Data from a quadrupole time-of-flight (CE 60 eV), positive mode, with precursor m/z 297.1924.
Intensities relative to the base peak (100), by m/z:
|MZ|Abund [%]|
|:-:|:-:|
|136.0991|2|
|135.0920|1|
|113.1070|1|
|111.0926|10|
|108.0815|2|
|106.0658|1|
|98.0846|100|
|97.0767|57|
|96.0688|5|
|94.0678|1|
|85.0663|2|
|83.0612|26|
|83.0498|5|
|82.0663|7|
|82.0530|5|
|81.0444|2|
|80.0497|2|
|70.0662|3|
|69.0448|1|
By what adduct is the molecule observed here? [M+H]+
Molecule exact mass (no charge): 296.1848
What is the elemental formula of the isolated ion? C14H25N4O3+
Which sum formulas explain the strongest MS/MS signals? 111.0926 C6H11N2+, 98.0846 C5H10N2+, 97.0767 C5H9N2+, 96.0688 C5H8N2+, 83.0612 C4H7N2+, 83.0498 C5H7O+, 82.0663 C5H8N+, 82.0530 C4H6N2+
What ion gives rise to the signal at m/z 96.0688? C5H8N2+
From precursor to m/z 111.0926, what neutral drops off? C8H14N2O3
Q: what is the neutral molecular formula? C14H24N4O3
Sum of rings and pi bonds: 5
Please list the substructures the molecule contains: methoxy; tertiary amine; piperazine
Deduced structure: COC1(CN2CCN(C)C(c3nc(C)no3)C2)CCOC1
